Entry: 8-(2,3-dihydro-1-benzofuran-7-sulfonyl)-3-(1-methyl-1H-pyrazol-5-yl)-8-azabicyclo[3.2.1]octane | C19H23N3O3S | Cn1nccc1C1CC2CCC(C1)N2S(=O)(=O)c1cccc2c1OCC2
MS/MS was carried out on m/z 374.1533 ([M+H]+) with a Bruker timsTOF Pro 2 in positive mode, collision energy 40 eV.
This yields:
strong (>30%): 123.0923 [C7H11N2+] 183.0116 [C8H7O3S+] 374.1542 [C19H24N3O3S+]
medium (5-30%): 91.0543 [C7H7+] 119.0498 [C8H7O+] 135.0444
weak (<5%): 109.0766 [C6H9N2+] 292.1004 [C15H18NO3S+]
